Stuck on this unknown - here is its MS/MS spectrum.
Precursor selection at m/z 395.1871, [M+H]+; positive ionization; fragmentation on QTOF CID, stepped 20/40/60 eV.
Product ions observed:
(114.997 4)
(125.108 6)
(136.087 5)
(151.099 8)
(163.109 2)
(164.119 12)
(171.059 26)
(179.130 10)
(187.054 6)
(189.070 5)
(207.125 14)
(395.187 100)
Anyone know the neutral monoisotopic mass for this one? 394.1787
Proposed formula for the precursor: C17H27N6O3S+
Fragment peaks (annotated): 207.125 C10H15N4O+; 171.059 C7H11N2OS+; 164.119 C9H14N3+
What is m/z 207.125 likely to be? C10H15N4O+
Which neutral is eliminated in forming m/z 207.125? C7H12N2O2S
From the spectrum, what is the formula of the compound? C17H26N6O3S
Rings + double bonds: 8
Detected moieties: lactam; sulfonamide; imidazole; pyrazole
Which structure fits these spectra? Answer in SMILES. CC(C)Cn1cnc(S(=O)(=O)NC2CCCN(c3ccnn3CC)C2=O)c1
Compound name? N-[1-(1-ethyl-1H-pyrazol-5-yl)-2-oxopiperidin-3-yl]-1-(2-methylpropyl)-1H-imidazole-4-sulfonamide
